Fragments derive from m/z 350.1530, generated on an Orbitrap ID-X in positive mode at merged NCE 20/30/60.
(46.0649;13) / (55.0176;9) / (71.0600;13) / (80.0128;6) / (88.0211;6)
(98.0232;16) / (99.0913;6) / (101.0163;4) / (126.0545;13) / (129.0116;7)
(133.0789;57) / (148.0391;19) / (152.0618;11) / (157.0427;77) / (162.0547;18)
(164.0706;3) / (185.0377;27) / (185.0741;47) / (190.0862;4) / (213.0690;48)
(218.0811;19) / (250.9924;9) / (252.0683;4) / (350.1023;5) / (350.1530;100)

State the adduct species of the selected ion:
[M+H]+
What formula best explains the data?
C17H23N3O3S
Moieties:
amide, lactam, thioether, benzene ring
Proposed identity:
N-(3-ethoxyphenyl)-3-ethyl-2-(ethylimino)-4-oxo-1,3-thiazinane-6-carboxamide
Identify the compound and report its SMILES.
O(CC)c1cccc(NC(=O)C2CC(=O)N(CC)C(=NCC)S2)c1
